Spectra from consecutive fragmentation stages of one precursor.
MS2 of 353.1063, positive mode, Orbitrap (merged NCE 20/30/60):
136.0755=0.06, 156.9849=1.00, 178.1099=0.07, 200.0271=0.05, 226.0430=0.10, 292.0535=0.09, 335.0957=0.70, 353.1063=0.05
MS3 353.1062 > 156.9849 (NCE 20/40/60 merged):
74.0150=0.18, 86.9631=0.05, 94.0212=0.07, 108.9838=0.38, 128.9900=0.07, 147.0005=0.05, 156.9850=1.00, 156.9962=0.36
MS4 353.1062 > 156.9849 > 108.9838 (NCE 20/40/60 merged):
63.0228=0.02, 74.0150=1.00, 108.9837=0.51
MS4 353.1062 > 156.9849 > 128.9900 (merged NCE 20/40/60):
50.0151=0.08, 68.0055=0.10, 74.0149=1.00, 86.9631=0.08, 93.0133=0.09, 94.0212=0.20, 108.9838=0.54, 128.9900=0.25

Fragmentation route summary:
C17H19ClFN2O3+ -(C10H16N2O2)-> C7H3ClFO+ -(CHFO)-> C6H2Cl+
C17H19ClFN2O3+ -(C10H16N2O2)-> C7H3ClFO+ -(CO)-> C6H3ClF+
{"adduct": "[M+H]+", "formula": "C17H18ClFN2O3", "smiles": "O=C(c1c(F)cccc1Cl)N1CCN(CC(O)c2ccco2)CC1"}
